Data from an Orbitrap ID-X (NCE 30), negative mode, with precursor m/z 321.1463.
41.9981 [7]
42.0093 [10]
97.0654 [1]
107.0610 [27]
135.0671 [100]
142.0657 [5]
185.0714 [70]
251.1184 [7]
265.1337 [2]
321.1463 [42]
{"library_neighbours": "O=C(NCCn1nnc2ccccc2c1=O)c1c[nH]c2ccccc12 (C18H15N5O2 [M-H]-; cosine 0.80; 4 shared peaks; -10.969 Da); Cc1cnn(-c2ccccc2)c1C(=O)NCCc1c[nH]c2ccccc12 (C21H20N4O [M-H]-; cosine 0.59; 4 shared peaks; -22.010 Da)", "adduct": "[M-H]-", "neutral_mass": "322.1542", "candidate_formulas": "C16H28ClFOS (+0.7 ppm), C22H20F2 (+0.8 ppm), C17H18N6O (-2.0 ppm), C14H27O6P (-2.9 ppm), C14H27FN2OS2 (-4.1 ppm); 19 CHNOPSFCl formulas within 5 ppm", "formula": "C17H18N6O", "diagnostic_ions": "41.9981 = cyanate", "smiles": "Cc1ccnc2ccc(C(=O)NC3(c4nn[nH]n4)CCCC3)cc12"}
